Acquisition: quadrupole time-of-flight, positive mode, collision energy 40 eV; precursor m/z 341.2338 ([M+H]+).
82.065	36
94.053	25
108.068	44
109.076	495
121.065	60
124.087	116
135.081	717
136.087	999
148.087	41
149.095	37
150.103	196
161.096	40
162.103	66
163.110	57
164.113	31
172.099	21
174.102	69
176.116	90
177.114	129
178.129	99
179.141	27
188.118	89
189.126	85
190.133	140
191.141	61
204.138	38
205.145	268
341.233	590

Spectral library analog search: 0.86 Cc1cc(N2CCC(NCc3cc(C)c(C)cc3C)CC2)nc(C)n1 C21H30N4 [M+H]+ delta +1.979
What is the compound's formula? C20H28N4O
Determine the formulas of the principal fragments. 205.145 C11H17N4+; 190.133 C11H16N3+; 177.114 C9H13N4+; 150.103 C8H12N3+; 136.087 C7H10N3+; 135.081 C9H11O+; 124.087 C6H10N3+; 109.076 C6H9N2+
Loss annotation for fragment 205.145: C9H12O
Annotated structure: CCc1cc(N2CCC(NCc3ccc(C)c(OC)c3)CC2)ncn1
Identify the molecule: 1-(6-ethylpyrimidin-4-yl)-N-[(3-methoxy-4-methylphenyl)methyl]piperidin-4-amine
